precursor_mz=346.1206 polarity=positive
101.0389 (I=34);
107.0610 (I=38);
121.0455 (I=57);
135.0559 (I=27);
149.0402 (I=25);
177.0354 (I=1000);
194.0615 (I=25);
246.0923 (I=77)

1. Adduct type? [M+H]+
2. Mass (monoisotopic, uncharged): 345.1125
3. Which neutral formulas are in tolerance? C11H22Cl2FN5O2 (-0.4 ppm), C17H16FN3O4 (+2.4 ppm), C12H22F2NO6P (-5.7 ppm); 75 CHNOPSFCl formulas within 10 ppm
4. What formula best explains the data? C17H16FN3O4
5. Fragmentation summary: 246.0923 C14H13FNO2+; 177.0354 C10H6FO2+; 121.0455 C8H6F+; 101.0389 C8H5+
6. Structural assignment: Cc1c(C(=O)NC2COCC2Oc2cn[nH]c2)oc2ccc(F)cc12
7. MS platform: Bruker timsTOF Pro 2
8. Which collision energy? 40 eV
9. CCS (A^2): 176.0
